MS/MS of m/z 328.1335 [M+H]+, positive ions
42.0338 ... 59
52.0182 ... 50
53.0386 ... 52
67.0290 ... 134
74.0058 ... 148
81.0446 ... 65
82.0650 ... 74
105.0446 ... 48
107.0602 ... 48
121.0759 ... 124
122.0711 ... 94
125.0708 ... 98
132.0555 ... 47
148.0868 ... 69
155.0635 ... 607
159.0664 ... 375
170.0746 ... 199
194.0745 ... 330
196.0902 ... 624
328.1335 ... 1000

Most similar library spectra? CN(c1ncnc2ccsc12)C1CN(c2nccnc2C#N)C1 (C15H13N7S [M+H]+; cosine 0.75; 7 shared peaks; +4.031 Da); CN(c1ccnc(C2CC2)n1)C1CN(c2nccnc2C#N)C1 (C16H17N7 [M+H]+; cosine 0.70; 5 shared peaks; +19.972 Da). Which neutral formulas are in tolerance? C15H17N7S (-1.2 ppm), C10H20F2N5O3P (-2.9 ppm), C10H21N3O9 (-4.8 ppm); 27 CHNOPSFCl formulas within 5 ppm. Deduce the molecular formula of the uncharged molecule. C15H17N7S. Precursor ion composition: C15H18N7S+. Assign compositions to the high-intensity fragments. 196.0902 C9H14N3S+, 194.0745 C9H12N3S+, 170.0746 C7H12N3S+, 159.0664 C8H7N4+, 122.0711 C6H8N3+. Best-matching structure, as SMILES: CSc1nc(C)cc(N(C)C2CN(c3nccnc3C#N)C2)n1. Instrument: Orbitrap ID-X, MSn scans merged into one pseudo-MS2. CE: stepped or merged NCE 20/40/45/60.
